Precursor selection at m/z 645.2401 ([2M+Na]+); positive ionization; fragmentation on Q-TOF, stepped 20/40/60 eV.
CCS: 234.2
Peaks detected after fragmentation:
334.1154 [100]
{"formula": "C15H16F3N3O"}
